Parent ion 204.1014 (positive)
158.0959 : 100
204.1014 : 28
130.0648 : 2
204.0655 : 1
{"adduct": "[M+H]+", "formula": "C12H13NO2", "fragments": "158.0959 C11H12N+", "smiles": "CCn1cc(CC(=O)O)c2ccccc21", "instrument": "Orbitrap ID-X", "collision_energy": "NCE 20%"}
